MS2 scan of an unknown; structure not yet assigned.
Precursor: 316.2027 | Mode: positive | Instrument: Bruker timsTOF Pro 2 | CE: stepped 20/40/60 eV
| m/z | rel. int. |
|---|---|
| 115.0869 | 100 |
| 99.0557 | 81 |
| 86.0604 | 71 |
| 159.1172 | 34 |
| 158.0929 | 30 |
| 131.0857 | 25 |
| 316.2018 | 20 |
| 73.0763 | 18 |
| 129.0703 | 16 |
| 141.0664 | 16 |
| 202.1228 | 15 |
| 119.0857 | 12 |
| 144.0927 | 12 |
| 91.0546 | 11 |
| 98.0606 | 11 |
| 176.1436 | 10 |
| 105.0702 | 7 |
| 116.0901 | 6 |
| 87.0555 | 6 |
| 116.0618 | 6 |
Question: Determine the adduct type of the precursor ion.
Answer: [M+H]+
Question: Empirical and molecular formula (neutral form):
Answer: C18H25N3O2
Question: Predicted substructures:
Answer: lactam, urea, benzene ring
Question: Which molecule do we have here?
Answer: N-{[1-(2,4-dimethylphenyl)cyclopropyl]methyl}-5-oxo-1,4-diazepane-1-carboxamide
Question: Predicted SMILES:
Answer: c1cc(C)cc(C)c1C1(CNC(=O)N2CCNC(=O)CC2)CC1
